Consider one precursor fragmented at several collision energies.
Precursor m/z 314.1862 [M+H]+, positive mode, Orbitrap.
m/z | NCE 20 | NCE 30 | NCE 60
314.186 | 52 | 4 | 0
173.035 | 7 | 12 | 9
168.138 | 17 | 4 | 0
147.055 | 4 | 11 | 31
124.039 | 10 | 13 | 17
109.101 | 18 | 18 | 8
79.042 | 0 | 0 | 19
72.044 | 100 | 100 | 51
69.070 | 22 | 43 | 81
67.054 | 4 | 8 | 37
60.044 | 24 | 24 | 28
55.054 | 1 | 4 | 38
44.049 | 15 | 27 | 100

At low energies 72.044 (C3H6NO+) dominates the spectrum; 44.049 (C2H6N+) does so at high energies.
{"fragments": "173.035 C9H5N2O2+; 168.138 C10H18NO+; 147.055 C8H7N2O+; 124.039 C6H6NO2+; 109.101 C8H13+; 79.042 C5H5N+; 72.044 C3H6NO+; 69.070 C5H9+", "formula": "C18H23N3O2", "smiles": "CN(CCC1CCCCC1)C(=O)c1cc(-c2cccnc2)on1"}
